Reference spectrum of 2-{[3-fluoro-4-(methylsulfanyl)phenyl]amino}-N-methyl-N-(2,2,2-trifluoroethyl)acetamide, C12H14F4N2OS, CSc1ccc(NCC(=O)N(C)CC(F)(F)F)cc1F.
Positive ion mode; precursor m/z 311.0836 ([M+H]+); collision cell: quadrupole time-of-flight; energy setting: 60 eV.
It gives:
170.044 (18%)
155.020 (100%)
154.013 (28%)
142.012 (25%)
128.009 (6%)
127.002 (9%)
123.048 (8%)
122.040 (14%)
